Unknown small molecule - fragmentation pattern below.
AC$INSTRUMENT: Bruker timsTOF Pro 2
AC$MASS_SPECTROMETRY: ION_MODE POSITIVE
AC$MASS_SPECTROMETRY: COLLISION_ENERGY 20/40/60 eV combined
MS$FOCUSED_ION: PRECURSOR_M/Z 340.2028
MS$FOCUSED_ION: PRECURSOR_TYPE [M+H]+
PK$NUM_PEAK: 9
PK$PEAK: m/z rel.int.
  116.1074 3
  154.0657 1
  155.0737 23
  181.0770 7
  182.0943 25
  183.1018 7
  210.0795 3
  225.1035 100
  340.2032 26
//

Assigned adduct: [M+H]+. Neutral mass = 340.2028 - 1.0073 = 339.1955 Da.
Candidates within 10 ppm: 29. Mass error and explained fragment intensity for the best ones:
C12H27ClFN7O +1.6 ppm, 80%
C20H25N3O2 +2.5 ppm, 100%
C10H23F2N9O2 +3.7 ppm, 70%
C13H22FN9O +7.0 ppm, 76%
Of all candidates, C20H25N3O2 explains the product ions best (+2.5 ppm, RDBE 10).
Reading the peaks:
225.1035 C14H13N2O+, loss of C6H13NO
181.0770 C12H9N2+, loss of C8H17NO2
155.0737 C11H9N+, loss of C9H17N2O2
116.1074 C6H14NO+, loss of C14H12N2O
Substructures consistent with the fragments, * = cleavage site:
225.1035 *C(=O)NC(C)c1ccc(-c2ccncc2)cc1
181.0770 *NC(*)c1ccc(-c2ccncc2)cc1
155.0737 *c1ccc(-c2ccncc2)cc1
116.1074 *N(C)CC1(CO)CC1
Compound: 3-{[1-(hydroxymethyl)cyclopropyl]methyl}-3-methyl-1-{1-[4-(pyridin-4-yl)phenyl]ethyl}urea. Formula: C20H25N3O2. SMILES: CC(NC(=O)N(C)CC1(CO)CC1)c1ccc(-c2ccncc2)cc1.
